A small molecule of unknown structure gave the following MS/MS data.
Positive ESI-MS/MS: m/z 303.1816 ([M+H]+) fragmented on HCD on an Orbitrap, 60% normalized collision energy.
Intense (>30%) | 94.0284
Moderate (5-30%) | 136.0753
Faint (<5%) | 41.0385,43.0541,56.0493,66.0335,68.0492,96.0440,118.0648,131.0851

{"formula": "C16H22N4O2", "rdbe": "8", "smiles": "CC(C)n1cccc1C(=O)NC1(c2noc(C)n2)CCCC1"}
